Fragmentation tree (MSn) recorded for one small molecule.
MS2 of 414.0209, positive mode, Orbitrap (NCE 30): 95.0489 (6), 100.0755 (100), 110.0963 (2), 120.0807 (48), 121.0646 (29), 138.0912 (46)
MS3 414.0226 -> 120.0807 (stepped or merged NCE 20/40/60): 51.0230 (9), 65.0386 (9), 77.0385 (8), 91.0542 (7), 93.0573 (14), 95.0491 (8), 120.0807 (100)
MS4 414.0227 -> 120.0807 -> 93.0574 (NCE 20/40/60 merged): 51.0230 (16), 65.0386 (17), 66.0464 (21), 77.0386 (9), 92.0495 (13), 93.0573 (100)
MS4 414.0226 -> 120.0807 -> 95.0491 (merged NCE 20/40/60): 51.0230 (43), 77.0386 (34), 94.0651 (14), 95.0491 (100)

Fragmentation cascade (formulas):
C16H18BrClN3O3+ -(C8H8BrClN2O3)-> C8H10N+ -(C2H3)-> C6H7N+
How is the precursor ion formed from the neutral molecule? [M+H]+. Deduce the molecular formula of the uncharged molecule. C16H17BrClN3O3. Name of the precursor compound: Halofuginone. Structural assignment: O=C(CC1NCCCC1O)Cn1cnc2cc(Br)c(Cl)cc2c1=O. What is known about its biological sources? Hydrangea febrifuga.
